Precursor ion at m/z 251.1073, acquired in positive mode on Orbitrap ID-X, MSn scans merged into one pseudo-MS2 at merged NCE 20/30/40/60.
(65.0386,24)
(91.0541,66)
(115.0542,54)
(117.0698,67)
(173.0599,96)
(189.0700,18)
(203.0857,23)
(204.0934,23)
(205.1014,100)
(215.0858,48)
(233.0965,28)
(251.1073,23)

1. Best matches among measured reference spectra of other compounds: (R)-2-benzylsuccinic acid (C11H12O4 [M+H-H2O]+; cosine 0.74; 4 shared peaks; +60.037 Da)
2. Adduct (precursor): [M+H]+
3. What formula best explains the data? C17H14O2
4. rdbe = 11
5. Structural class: Dihydrofurans / Furanones
6. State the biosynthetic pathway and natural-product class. Shikimates and Phenylpropanoids / Diazotetronic acids and derivatives
7. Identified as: Ralfuranone L
8. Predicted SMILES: O=C1OCC(c2ccccc2)=C1Cc1ccccc1
